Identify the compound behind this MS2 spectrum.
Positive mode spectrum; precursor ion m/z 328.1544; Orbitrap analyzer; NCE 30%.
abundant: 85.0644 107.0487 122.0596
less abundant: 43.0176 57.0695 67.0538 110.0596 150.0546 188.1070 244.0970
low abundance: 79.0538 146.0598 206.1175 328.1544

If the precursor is [M+H]+, then M = 328.1544 - 1.0073 = 327.1471 Da.
20 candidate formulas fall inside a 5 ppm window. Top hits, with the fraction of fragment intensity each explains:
C19H21NO4 +0.2 ppm, 100%
C12H21N7O2S -1.9 ppm, 100%
C14H22ClN5O2 +2.8 ppm, 100%
Tied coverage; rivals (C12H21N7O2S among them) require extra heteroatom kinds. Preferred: C19H21NO4, +0.2 ppm, RDBE 10.
Main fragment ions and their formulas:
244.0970 C14H14NO3+, loss of C5H8O
150.0546 C8H8NO2+, loss of C11H14O2
122.0596 C7H8NO+, loss of C12H14O3
110.0596 C6H8NO+, loss of C13H14O3
107.0487 C7H7O+, loss of C12H15NO3
85.0644 C5H9O+, loss of C14H13NO3
67.0538 C5H7+, loss of C14H15NO4
57.0695 C4H9+, loss of C15H13NO4; butyl cation
43.0176 C2H3O+, loss of C17H19NO3
Substructures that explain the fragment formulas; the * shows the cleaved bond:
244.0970 *Oc1cccc(NC(=O)COc2ccccc2)c1
150.0546 *NC(=O)COc1ccccc1
122.0596 *COc1cccc(N*)c1
110.0596 *Nc1cccc(O*)c1
Structure: O=C(COc1ccccc1)Nc1cccc(OCC2CCCO2)c1 (C19H21NO4).
